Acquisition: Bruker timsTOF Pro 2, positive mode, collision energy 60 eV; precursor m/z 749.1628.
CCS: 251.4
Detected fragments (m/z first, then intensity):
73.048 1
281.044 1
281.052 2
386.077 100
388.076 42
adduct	[2M+Na]+
neutral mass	363.0874
formula	C18H18ClNO5
smiles	COc1cccc(Cl)c1C(=O)Nc1ccc(OCCCC(=O)O)cc1
name	4-[4-(2-chloro-6-methoxybenzamido)phenoxy]butanoic acid
